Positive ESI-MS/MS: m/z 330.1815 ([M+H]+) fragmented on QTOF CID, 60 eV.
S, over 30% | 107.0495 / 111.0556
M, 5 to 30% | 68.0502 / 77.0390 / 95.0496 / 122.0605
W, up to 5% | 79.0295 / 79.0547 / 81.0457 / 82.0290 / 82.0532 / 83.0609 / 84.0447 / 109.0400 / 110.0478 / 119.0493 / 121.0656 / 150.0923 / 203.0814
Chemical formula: C18H23N3O3
Major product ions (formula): 111.0556 C5H7N2O+; 107.0495 C7H7O+; 95.0496 C6H7O+; 77.0390 C6H5+; 68.0502 C4H6N+
Structural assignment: CCOc1ccc(CN(C(=O)c2ccnc(OC)n2)C(C)C)cc1
Title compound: N-[(4-ethoxyphenyl)methyl]-2-methoxy-N-(propan-2-yl)pyrimidine-4-carboxamide
